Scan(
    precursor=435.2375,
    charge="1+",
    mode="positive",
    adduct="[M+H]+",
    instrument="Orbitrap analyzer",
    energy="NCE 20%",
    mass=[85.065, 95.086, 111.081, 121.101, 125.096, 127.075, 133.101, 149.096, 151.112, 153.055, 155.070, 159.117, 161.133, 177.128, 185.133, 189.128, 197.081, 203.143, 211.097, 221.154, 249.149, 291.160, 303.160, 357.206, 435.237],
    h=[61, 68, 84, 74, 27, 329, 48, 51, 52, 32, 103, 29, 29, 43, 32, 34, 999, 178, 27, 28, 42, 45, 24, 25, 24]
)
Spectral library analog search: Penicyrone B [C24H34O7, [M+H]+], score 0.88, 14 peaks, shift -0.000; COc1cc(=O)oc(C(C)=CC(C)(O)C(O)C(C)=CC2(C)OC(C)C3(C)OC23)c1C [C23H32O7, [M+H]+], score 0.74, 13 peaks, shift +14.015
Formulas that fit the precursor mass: C24H34O7 (-0.5 ppm), C15H31ClF4N8 (+1.4 ppm), C12H32ClFN10O4 (+5.0 ppm); 53 CHNOPSFCl formulas within 5 ppm
Formula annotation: C24H34O7
Identify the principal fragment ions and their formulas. 203.143 C14H19O+; 197.081 C10H13O4+; 155.070 C8H11O3+; 127.075 C7H11O2+; 121.101 C9H13+; 111.081 C7H11O+; 95.086 C7H11+; 85.065 C5H9O+
Which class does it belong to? Fatty Acyls / Fatty alcohols
Biosynthetic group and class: Polyketides > Linear polyketides > Open-chain polyketides
Putative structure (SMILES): COc1c(C)c(C(C)(O)C(O)C(C)=CC(C)=CC2(C)OC(C)C3(C)OC23)oc(=O)c1C
Common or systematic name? Verrucosidinol
Natural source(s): Penicillium aurantiogriseum
